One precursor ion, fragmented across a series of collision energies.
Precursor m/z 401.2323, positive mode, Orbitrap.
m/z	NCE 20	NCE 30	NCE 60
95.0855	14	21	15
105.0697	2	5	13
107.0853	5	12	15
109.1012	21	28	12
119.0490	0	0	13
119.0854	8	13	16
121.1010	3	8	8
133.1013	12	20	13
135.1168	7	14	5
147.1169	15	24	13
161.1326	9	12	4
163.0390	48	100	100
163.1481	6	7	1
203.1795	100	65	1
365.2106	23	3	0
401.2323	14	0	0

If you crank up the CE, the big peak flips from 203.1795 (C15H23+) to 163.0390 (C9H7O3+).
Precursor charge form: [M+H]+
Which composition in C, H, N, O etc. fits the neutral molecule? C24H32O5
How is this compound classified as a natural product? Shikimates and Phenylpropanoids > Coumarins
Molecular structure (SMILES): CC1(O)CCC2C(C)(C)C(O)CCC2(C)C1COc1ccc2ccc(=O)oc2c1
Proper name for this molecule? 7-[(2,6-dihydroxy-2,5,5,8a-tetramethyl-3,4,4a,6,7,8-hexahydro-1H-naphthalen-1-yl)methoxy]chromen-2-one
